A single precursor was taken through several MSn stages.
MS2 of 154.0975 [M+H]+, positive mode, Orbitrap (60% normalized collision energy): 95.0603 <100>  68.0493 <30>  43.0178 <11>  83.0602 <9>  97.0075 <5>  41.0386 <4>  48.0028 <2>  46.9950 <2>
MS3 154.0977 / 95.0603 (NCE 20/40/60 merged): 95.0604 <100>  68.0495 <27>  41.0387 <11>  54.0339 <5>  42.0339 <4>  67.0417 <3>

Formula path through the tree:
C7H12N3O+, minus C2H5NO gives C5H7N2+
Question: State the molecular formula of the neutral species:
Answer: C7H11N3O
Question: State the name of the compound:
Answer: N-Acetylhistamine
Question: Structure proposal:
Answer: [nH]1cncc1CCNC(C)=O
